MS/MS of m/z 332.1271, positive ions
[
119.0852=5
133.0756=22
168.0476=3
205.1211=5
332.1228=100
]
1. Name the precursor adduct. [M+H]+
2. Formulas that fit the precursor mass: C16H18ClN5O (-0.5 ppm), C11H23FNO7P (+0.6 ppm), C16H17F4NO2 (+0.9 ppm), C10H19F2N3O7 (+2.2 ppm); 29 CHNOPSFCl formulas within 5 ppm
3. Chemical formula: C16H18ClN5O
4. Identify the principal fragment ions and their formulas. 133.0756 C8H9N2+
5. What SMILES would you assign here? c1ccc(Cl)c(NC(=O)N(C)C2CN(c3ccc(C)nn3)C2)c1
6. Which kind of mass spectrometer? Orbitrap ID-X
7. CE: NCE 20%
